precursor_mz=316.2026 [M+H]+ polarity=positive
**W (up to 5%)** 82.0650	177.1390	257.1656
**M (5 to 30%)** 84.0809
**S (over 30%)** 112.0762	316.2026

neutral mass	315.1947
candidate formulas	C18H25N3O2 (+2.1 ppm), C15H29ClF3N (+4.0 ppm), C13H26ClN7 (+4.8 ppm), C13H25F4N3O (+6.2 ppm); 18 CHNOPSFCl formulas within 10 ppm
formula	C18H25N3O2
fragments	112.0762 C6H10NO+, 84.0809 C5H10N+
diagnostic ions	84.0809 = tetrahydropyridinium (piperidine type)
smiles	CN1C(=O)CCCC1C(=O)Nc1ccccc1N1CCCCC1
instrument	Bruker timsTOF Pro 2
collision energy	stepped 20/40/60 eV
ccs	174.6
